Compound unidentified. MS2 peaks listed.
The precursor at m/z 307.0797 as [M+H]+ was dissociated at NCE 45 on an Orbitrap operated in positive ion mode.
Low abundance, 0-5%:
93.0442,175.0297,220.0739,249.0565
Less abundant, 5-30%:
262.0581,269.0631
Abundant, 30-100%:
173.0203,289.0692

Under [M+H]+, neutral M equals 307.0797 - 1.0073 = 306.0724 Da.
Formula: C14H9F3N4O, -1.4 ppm, RDBE 11 (one of 34 candidates at 5 ppm).
The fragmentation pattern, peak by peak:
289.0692 C14H8F3N4+, loss of water (H2O)
269.0631 C14H7F2N4+, loss of FH3O
173.0203 C8H4F3O+, loss of C6H6N4
Everything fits N-{[1,2,4]TRIAZOLO[4,3-A]PYRIDIN-8-YL}-3-(TRIFLUOROMETHYL)BENZAMIDE, C14H9F3N4O, SMILES O=C(Nc1cccn2cnnc12)c1cccc(C(F)(F)F)c1.
